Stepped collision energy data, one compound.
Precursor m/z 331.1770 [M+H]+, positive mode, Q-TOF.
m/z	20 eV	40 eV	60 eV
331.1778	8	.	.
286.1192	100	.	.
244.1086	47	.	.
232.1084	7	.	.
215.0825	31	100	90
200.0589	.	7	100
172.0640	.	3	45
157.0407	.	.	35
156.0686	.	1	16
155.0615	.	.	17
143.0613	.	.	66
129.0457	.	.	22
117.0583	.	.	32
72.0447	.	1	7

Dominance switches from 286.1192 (C15H16N3O3+) to 200.0589 (C11H8N2O2+) across the collision energy range.
fragments	286.1192 C15H16N3O3+, 244.1086 C13H14N3O2+, 215.0825 C12H11N2O2+, 200.0589 C11H8N2O2+, 172.0640 C10H8N2O+, 156.0686 C10H8N2+, 155.0615 C10H7N2+, 143.0613 C9H7N2+
formula	C17H22N4O3
smiles	COc1ccc(C)cc1-n1ccc(C(=O)NCCC(=O)N(C)C)n1
